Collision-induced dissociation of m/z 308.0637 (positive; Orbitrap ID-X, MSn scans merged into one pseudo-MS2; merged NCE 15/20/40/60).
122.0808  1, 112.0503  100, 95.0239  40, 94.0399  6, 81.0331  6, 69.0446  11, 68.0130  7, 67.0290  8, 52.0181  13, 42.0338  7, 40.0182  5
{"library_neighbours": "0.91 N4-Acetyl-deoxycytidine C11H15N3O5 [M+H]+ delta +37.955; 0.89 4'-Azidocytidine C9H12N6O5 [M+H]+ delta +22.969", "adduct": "[M+H]+", "neutral_mass": "307.0569", "formula": "C9H14N3O7P", "fragments": "112.0503 C4H6N3O+; 95.0239 C4H3N2O+; 94.0399 C4H4N3+; 81.0331 C5H5O+; 69.0446 C3H5N2+; 67.0290 C3H3N2+", "class": "Nucleosides, nucleotides, and analogues > Pyrimidine nucleotides", "smiles": "Nc1ccn(C2CC(O)C(COP(=O)(O)O)O2)c(=O)n1", "name": "[(2R,3S,5R)-3-hydroxy-5-(2-hydroxy-4-iminopyrimidin-1-yl)oxolan-2-yl]methyl dihydrogen phosphate", "reported_from": "Escherichia coli"}
